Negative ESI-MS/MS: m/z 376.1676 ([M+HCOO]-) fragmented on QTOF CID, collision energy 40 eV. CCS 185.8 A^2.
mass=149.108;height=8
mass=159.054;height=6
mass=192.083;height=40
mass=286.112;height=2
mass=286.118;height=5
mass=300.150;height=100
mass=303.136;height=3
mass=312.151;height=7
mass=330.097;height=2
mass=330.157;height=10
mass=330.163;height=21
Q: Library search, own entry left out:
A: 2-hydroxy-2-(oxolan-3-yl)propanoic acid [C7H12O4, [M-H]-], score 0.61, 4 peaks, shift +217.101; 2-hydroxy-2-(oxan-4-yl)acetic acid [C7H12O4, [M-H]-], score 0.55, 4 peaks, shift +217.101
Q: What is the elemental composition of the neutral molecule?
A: C18H22FN3O2
Q: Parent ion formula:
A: C19H23FN3O4-
Q: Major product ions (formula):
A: 330.163 C18H21FN3O2-; 312.151 C18H19FN3O-; 300.150 C17H19FN3O-; 192.083 C11H11FNO-; 149.108 C9H13N2-
Q: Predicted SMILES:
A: Cc1nn(C)c(C)c1C1OCCC1C(=O)NCc1ccc(F)cc1
Q: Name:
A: (2S,3S)-N-[(4-fluorophenyl)methyl]-2-(1,3,5-trimethyl-1H-pyrazol-4-yl)oxolane-3-carboxamide
